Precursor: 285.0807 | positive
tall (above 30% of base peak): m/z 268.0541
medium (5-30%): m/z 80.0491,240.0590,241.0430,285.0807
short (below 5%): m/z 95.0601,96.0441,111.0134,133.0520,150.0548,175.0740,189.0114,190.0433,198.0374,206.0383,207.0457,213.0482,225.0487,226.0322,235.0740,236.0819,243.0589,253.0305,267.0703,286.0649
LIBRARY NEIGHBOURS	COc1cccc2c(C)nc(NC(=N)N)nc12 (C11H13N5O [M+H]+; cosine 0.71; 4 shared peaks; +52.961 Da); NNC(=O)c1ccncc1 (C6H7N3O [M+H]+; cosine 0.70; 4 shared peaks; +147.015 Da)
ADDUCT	[M+H]+
CANDIDATE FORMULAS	C14H12N4OS (+0.9 ppm), C10H17FO6S (+1.5 ppm), C9H16O10 (-3.2 ppm), C11H10F2N4O3 (+4.7 ppm); 18 CHNOPSFCl formulas within 5 ppm
FORMULA	C14H12N4OS
NEUTRAL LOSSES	H3N (ammonia) to 268.0541
SMILES	Cc1ccc2[nH]c(N)nc(=O)c2c1Sc1ccncc1
NAME	Nolatrexed
INSTRUMENT	Orbitrap ID-X
COLLISION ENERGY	NCE 45%
